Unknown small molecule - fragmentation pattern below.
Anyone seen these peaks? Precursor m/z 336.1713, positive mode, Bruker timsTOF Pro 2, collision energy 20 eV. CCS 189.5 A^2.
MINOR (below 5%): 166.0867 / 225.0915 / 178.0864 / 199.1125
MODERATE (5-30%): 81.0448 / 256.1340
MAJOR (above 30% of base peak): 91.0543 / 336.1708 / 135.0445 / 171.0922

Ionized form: [M+H]+
Assigned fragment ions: 171.0922 C11H11N2+, 135.0445 C8H7O2+, 91.0543 C7H7+
Looking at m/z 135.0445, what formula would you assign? C8H7O2+
Determine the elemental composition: C20H21N3O2
IHD? 12
Which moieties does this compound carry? amide, methoxy, benzene ring, pyrazole
Which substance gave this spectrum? N-[(1-benzyl-1H-pyrazol-4-yl)methyl]-4-methoxy-N-methylbenzamide
Canonical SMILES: COc1ccc(C(=O)N(C)Cc2cnn(Cc3ccccc3)c2)cc1
